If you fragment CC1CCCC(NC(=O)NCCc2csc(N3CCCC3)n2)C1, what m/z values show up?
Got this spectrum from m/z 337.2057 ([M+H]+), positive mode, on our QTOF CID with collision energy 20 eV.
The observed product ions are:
Dominant, over 30% at m/z 181.0802 224.0859 337.2062.
Intermediate, 5 to 30% at m/z 198.1065 226.0831.
Minor, up to 5% at m/z 169.0802 183.0770.
Collision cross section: 186.4
